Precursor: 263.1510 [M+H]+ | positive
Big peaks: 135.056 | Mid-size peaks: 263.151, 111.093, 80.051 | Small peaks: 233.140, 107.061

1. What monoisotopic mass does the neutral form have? 262.1430
2. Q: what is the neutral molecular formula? C13H18N4O2
3. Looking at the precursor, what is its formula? C13H19N4O2+
4. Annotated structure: N1(C(=O)CC)CCN(C(=O)c2cnn3c2CCC3)C1
5. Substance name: 1-(3-{4H,5H,6H-pyrrolo[1,2-b]pyrazole-3-carbonyl}imidazolidin-1-yl)propan-1-one
6. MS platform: Bruker timsTOF Pro 2
7. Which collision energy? 20/40/60 eV combined
8. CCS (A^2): 164.1
